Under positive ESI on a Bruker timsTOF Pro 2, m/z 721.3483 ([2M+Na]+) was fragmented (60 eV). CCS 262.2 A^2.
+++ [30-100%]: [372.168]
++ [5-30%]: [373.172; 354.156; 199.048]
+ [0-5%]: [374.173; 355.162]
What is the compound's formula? C21H23N3O2
Please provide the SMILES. O=C(Cc1cn2ccccc2n1)N1CCCC1(CO)Cc1ccccc1
